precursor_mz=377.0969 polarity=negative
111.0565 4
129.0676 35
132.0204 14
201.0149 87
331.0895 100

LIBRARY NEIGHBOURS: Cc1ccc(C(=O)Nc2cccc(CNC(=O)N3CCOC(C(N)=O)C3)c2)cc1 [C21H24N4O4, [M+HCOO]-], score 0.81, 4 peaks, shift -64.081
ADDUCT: [M+HCOO]-
FORMULA: C14H15F3N2O4
FRAGMENTS: 331.0895 C14H14F3N2O4-; 132.0204 C6H3F3-; 129.0676 C5H9N2O2-; 111.0565 C5H7N2O-
SMILES: NC(=O)C1CN(C(=O)Cc2ccc(OC(F)(F)F)cc2)CCO1
INSTRUMENT: Bruker timsTOF Pro 2
COLLISION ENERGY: stepped 20/40/60 eV
CCS: 180.3
